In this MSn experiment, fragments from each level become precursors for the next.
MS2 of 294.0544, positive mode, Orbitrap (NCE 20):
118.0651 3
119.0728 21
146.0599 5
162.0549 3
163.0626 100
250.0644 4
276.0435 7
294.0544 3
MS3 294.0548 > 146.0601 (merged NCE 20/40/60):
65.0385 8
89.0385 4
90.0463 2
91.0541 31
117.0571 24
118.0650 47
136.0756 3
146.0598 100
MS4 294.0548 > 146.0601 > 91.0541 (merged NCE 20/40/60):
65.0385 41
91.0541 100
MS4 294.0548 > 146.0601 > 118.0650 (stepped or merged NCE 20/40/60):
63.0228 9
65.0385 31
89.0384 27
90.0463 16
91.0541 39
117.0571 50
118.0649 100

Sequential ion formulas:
C12H12N3O4S+ -(C3H4N2O3S)-> C9H8NO+ -(C2HNO)-> C7H7+
C12H12N3O4S+ -(C3H4N2O3S)-> C9H8NO+ -(CO)-> C8H8N+
ADDUCT: [M+H]+
FORMULA: C12H11N3O4S
SMILES: O=C(O)c1ccc2c(c1)CCN2S(=O)(=O)c1cnc[nH]1
